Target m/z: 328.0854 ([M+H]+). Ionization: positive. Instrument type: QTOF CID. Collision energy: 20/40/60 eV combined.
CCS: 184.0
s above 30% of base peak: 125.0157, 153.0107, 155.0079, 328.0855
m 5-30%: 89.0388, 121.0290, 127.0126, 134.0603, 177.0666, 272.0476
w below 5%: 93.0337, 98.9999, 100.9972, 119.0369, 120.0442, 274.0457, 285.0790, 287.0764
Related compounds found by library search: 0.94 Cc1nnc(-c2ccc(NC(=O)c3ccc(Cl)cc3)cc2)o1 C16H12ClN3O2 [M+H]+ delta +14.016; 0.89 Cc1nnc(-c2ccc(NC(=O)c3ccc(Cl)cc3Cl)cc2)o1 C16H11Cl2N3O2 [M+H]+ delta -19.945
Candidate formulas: C14H17NO6S (+1.4 ppm), C17H14ClN3O2 (+2.0 ppm), C9H19Cl2N7S (-5.6 ppm), C12H14ClF4N3O (+6.0 ppm); 72 CHNOPSFCl formulas within 10 ppm
From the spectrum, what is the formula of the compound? C17H14ClN3O2
Determine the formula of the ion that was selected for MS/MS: C17H15ClN3O2+
Which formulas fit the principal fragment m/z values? 153.0107 C8H6ClO+; 125.0157 C7H6Cl+; 89.0388 C7H5+
From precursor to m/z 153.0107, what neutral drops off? C9H9N3O
What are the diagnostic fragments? 125.0157 = chlorobenzyl
What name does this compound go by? 3-chloro-2-methyl-N-[4-(5-methyl-1,3,4-oxadiazol-2-yl)phenyl]benzamide
Suggested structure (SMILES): Cc1nnc(-c2ccc(NC(=O)c3cccc(Cl)c3C)cc2)o1
